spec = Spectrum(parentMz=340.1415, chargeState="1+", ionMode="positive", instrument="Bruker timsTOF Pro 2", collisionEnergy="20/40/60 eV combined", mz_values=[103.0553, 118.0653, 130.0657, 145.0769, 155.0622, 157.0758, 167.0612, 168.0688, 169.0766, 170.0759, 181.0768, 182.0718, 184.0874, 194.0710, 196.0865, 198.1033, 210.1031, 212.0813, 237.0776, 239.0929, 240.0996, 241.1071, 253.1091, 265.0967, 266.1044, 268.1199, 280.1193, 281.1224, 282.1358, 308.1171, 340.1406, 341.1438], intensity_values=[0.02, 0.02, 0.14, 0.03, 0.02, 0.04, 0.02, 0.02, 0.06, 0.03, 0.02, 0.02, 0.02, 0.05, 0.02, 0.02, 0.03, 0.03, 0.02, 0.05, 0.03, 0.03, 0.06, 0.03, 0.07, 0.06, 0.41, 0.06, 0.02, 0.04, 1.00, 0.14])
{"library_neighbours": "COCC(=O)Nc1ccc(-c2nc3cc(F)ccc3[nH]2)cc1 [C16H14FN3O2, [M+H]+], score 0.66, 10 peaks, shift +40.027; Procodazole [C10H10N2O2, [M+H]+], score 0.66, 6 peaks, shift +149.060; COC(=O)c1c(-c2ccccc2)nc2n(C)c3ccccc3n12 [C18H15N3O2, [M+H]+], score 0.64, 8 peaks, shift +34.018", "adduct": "[M+H]+", "formula": "C17H17N5O3", "fragments": "280.1193 C15H14N5O+; 268.1199 C14H14N5O+; 266.1044 C14H12N5O+; 253.1091 C14H13N4O+; 130.0657 C9H8N+", "smiles": "COCC(=O)N1CCc2c(Nc3ncnc4onc(C)c34)cccc21"}
